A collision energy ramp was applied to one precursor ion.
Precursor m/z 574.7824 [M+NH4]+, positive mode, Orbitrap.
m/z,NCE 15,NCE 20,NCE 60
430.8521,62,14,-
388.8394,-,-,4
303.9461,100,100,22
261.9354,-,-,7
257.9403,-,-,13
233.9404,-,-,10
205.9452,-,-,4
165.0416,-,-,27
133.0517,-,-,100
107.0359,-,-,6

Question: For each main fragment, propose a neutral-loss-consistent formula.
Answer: 430.8521 C9H7I2NO3+; 303.9461 C9H7INO3+; 257.9403 C8H5INO+
Question: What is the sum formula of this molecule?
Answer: C9H6I3NO3
Question: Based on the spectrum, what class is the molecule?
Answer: Benzene and substituted derivatives / Benzoic acids and derivatives
Question: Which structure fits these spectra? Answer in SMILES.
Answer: CC(=O)Nc1c(I)cc(I)c(C(=O)O)c1I
Question: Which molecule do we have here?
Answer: Acetrizoic acid
